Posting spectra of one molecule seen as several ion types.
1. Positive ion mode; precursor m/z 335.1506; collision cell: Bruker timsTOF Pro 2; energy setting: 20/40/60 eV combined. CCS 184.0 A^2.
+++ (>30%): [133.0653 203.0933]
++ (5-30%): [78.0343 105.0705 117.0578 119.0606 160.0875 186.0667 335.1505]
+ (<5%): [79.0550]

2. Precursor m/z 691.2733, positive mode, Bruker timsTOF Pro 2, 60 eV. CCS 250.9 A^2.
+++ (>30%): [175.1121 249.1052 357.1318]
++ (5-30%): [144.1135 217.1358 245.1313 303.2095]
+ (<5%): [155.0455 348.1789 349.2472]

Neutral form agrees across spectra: 334.1433 from 335.1506 as [M+H]+; 334.1420 from 691.2733 as [2M+Na]+.
Formula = C19H18N4O2
Fragments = from the [M+H]+ precursor, 203.0933 C10H11N4O+, 186.0667 C10H8N3O+, 160.0875 C9H10N3+, 133.0653 C9H9O+, 105.0705 C8H9+
Smiles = Cc1c(C(=O)NC2CCc3c(O)cccc32)cnn1-c1ccccn1
